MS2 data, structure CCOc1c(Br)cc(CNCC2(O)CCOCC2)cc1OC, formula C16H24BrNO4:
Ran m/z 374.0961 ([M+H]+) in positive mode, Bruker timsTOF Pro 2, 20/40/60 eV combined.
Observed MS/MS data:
ABUNDANT (over 30%): [214.9710,243.0018]
LESS ABUNDANT (5 to 30%): [171.9526,199.9473]
